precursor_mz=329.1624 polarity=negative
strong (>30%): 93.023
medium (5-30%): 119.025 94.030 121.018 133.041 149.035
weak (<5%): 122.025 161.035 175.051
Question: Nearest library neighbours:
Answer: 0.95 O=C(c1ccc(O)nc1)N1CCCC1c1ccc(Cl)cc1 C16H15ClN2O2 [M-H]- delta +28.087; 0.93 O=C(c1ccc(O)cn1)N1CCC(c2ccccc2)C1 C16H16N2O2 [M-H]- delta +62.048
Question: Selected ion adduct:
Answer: [M-H]-
Question: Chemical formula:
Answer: C17H22N4O3
Question: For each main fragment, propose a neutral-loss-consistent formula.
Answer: 149.035 C7H5N2O2-, 133.041 C7H5N2O-, 119.025 C6H3N2O-
Question: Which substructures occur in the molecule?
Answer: amide, pyridine, pyrrolidine, pyrazole
Question: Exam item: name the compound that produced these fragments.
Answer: 5-[(3S,4R)-3-(ethoxymethyl)-4-(1-methyl-1H-pyrazol-4-yl)pyrrolidine-1-carbonyl]pyridin-2-ol
Question: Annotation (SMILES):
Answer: CCOCC1CN(C(=O)c2ccc(O)nc2)CC1c1cnn(C)c1
Question: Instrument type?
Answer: Bruker timsTOF Pro 2
Question: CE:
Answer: 60 eV
Question: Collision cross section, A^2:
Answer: 189.9
